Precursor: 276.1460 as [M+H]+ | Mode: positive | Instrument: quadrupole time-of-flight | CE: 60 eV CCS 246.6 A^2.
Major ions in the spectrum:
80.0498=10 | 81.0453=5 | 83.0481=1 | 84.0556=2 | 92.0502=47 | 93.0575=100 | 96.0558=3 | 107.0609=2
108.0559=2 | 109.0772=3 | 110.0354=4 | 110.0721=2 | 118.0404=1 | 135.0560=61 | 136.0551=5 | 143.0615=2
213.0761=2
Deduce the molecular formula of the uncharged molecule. C13H17N5O2. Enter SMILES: COCCn1ccc(NC(=O)NCc2cccnc2)n1.
